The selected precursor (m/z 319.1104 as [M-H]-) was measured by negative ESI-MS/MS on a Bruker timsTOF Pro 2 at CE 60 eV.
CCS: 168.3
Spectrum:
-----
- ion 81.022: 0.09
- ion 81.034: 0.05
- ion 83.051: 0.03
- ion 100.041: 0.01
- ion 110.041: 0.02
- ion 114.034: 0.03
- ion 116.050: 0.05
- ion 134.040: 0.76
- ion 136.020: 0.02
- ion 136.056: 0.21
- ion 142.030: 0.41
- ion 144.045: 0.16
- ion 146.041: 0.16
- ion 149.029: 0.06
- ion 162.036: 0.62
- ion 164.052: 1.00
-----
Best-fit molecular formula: C16H17FN2O4. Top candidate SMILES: O=C(CCN1C(=O)CCc2cc(F)ccc21)NC1(C(=O)O)CC1.
